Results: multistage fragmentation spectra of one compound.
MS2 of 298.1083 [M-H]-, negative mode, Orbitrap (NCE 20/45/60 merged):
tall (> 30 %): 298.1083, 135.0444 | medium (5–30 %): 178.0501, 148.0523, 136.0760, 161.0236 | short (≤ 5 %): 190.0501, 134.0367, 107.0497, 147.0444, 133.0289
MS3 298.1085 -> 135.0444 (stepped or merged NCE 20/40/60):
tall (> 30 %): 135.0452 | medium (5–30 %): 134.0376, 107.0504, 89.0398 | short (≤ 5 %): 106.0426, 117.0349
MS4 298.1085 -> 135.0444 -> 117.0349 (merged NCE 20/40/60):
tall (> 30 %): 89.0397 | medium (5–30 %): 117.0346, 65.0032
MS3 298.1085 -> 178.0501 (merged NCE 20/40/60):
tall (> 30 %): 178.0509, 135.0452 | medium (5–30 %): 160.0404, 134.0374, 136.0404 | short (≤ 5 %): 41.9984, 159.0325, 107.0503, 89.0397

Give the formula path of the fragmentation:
C17H16NO4- -(C9H9NO2)-> C8H7O2- -(H2O)-> C8H5O-
C17H16NO4- -(C8H8O)-> C9H8NO3-
Formula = C17H17NO4
Class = Phenylpropanoids and polyketides > Cinnamic acids and derivatives
Smiles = O=C(C=Cc1ccc(O)c(O)c1)NCCc1ccc(O)cc1
Name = n-trans-caffeoyltyramine
